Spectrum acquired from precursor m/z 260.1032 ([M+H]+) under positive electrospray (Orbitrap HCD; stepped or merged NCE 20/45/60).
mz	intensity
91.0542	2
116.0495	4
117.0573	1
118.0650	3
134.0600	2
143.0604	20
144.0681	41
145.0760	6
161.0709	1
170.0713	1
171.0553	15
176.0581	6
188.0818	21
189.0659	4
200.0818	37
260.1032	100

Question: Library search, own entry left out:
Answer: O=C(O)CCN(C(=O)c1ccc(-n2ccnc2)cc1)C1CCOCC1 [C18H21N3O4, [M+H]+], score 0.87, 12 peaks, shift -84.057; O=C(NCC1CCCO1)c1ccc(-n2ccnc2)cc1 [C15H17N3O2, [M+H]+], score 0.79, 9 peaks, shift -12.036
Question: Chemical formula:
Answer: C13H13N3O3
Question: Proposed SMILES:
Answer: O=C(O)CCNC(=O)c1cccc(-n2ccnc2)c1
